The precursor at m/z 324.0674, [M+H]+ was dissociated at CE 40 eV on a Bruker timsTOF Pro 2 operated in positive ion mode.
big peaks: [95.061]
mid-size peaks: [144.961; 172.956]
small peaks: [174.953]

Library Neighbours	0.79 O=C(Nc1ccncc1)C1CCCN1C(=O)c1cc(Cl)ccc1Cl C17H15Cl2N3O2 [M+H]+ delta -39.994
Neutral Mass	323.0592
Formula	C15H15Cl2N3O
Fragments	172.956 C7H3Cl2O+, 144.961 C6H3Cl2+, 95.061 C5H7N2+
Smiles	Cn1ccnc1CN(C(=O)c1cc(Cl)cc(Cl)c1)C1CC1
